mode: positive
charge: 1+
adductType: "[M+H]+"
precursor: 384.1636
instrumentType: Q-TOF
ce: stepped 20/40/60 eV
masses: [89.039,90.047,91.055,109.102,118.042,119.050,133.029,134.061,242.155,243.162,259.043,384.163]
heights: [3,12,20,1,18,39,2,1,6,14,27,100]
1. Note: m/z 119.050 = C8H7O+
2. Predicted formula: C22H25NO3S
3. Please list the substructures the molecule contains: amide; benzene ring; pyrrolidine
4. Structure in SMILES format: O=C(c1cccc(CS(=O)(=O)c2ccccc2)c1)N1CCCC1C1CCC1
